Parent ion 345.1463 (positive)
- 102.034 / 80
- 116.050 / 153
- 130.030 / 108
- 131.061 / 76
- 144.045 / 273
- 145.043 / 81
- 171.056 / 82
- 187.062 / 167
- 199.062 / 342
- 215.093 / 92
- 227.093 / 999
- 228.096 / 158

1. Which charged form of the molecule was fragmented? [M+H]+
2. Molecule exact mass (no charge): 344.1386
3. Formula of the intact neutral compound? C19H16N6O
4. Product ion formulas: 227.093 C12H11N4O+; 215.093 C11H11N4O+; 199.062 C10H7N4O+; 187.062 C9H7N4O+; 116.050 C8H6N+
5. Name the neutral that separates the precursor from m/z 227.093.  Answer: C7H6N2
6. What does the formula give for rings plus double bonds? 15
7. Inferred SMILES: O=c1c2ccccc2n2c(CNc3ccc(C#N)cc3)nnc2n1CC
8. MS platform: Bruker timsTOF Pro 2
9. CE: stepped 20/40/60 eV
10. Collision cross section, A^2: 188.3
